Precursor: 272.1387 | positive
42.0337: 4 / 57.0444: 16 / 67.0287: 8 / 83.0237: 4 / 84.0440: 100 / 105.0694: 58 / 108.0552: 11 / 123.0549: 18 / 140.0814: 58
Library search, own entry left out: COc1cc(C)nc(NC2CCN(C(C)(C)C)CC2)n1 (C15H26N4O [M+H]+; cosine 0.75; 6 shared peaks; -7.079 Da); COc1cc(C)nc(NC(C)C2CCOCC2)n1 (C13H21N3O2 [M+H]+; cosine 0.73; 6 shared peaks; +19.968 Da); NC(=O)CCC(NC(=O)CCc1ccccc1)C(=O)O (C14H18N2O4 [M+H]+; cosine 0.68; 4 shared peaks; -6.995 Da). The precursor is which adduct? [M+H]+. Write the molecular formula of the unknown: C15H17N3O2. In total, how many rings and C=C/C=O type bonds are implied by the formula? 9. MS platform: Orbitrap ID-X. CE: 60% (normalized).
